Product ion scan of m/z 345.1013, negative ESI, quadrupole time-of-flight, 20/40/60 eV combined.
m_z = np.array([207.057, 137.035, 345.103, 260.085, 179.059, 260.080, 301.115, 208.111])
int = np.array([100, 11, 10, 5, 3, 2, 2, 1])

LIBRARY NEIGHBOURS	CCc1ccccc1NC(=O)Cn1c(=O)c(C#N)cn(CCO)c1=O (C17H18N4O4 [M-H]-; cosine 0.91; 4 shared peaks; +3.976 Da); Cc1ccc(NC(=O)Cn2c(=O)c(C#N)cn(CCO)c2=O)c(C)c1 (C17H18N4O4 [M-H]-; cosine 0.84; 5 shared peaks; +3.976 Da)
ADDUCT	[M-H]-
FORMULA	C16H15FN4O4
RDBE	11
GROUPS	amide; alcohol; nitrile; benzene ring; pyrimidine; aryl fluoride
SMILES	N#Cc1cn(CCO)c(=O)n(CC(=O)NCc2ccc(F)cc2)c1=O
